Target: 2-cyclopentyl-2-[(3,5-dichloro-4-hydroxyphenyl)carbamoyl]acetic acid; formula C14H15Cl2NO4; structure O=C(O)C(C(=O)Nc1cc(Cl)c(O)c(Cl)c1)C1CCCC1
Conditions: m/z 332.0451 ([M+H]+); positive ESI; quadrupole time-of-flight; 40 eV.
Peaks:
Major, 30-100%: 175.967. Moderate, 5-30%: 81.071 / 87.009 / 143.014 / 177.983 / 203.962. Minor, 0-5%: 79.055 / 83.086 / 245.973.
